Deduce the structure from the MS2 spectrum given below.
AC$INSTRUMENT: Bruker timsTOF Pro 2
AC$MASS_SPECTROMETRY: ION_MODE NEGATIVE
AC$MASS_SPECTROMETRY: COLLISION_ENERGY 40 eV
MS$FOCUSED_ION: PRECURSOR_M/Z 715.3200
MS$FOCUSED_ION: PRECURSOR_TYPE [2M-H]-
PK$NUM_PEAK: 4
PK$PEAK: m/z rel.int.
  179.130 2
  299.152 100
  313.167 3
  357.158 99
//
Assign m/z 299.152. C16H19N4O2-. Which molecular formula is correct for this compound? C18H22N4O4. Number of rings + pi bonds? 10. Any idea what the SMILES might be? CCc1nc(C2CCN(C(=O)c3ccc(OCC(=O)O)cc3)CC2)n[nH]1.
